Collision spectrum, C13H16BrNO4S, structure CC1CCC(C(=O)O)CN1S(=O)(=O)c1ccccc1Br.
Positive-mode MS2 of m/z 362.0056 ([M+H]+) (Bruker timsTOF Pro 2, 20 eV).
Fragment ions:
Low abundance [≤ 5 %]: 97.0654 [C6H9O+]; 109.0654 [C7H9O+]; 218.9116 [C6H4BrO2S+]; 261.9535 [C8H9BrNO2S+] | Less abundant [5–30 %]: 247.9382 [C7H7BrNO2S+]; 343.9960 [C13H15BrNO3S+]; 362.0057 [C13H17BrNO4S+] | Abundant [> 30 %]: 316.0008 [C12H15BrNO2S+]
CCS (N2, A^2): 159.5
